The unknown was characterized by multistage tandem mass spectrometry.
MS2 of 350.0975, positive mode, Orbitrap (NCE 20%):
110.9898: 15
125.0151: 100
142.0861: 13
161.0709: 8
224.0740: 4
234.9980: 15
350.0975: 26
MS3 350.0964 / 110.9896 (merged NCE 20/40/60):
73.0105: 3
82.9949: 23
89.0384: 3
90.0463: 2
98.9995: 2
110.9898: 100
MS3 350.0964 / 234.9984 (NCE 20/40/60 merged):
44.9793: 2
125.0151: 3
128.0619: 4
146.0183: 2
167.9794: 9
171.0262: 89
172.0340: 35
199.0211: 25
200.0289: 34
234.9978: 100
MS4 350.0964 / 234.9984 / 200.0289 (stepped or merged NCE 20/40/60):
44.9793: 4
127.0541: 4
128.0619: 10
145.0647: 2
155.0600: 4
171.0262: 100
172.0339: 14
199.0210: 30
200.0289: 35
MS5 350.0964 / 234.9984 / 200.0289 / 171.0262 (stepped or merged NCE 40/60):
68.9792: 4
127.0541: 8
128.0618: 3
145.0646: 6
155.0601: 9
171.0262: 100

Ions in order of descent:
C18H21ClNO2S+, minus C13H18ClNO gives C5H3OS+
adduct	[M+H]+
formula	C18H20ClNO2S
smiles	O=C(c1ccsc1)N1CCC(COCc2ccc(Cl)cc2)CC1
